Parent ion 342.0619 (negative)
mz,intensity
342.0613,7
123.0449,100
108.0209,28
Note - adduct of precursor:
[M-H]-
What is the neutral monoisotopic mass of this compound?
343.0690
Candidate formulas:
C15H15F2NO4S (+0.6 ppm), C16H16F3NS2 (+4.5 ppm), C8H18ClF3N3O4P (+4.7 ppm), C12H14ClF4N3O2 (-5.5 ppm); 88 CHNOPSFCl formulas within 10 ppm
Elemental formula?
C15H15F2NO4S
Label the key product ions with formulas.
123.0449 C7H7O2-, 108.0209 C6H4O2-
Enter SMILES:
COc1ccccc1OCCNS(=O)(=O)c1cc(F)cc(F)c1
Instrument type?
Bruker timsTOF Pro 2
Which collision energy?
20 eV
CCS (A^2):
186.3
